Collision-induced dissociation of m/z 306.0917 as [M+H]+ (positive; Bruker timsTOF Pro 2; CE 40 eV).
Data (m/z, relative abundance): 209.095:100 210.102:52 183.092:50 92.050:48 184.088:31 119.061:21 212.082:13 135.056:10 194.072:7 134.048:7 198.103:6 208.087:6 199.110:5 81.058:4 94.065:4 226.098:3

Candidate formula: C14H15N3O3S
Structure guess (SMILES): Cc1cccc(C(=O)Nc2ccccc2NS(C)(=O)=O)n1
